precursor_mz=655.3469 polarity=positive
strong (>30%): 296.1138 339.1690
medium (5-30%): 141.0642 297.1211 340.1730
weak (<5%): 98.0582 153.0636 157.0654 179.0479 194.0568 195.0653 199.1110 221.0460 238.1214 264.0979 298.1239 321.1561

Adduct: [2M+Na]+
Neutral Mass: 316.1787
Formula: C18H24N2O3
Smiles: CC(O)CNC(=O)NCc1c(OC(C)C)ccc2ccccc12
Instrument: Bruker timsTOF Pro 2
Collision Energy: 60 eV
Ccs: 245.3
